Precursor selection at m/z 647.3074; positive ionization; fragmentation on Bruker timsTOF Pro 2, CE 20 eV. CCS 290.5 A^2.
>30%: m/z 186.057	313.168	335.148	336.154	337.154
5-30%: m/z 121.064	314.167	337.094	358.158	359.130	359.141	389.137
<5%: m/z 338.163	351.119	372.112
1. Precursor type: [2M+Na]+
2. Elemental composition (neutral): C17H20N4O2
3. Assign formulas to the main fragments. 335.148 C17H20N4NaO2+
4. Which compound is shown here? 1-[(1-benzofuran-2-yl)methyl]-1-methyl-3-[1-(propan-2-yl)-1H-pyrazol-4-yl]urea
5. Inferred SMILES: o1c(CN(C)C(=O)Nc2cnn(C(C)C)c2)cc2ccccc12
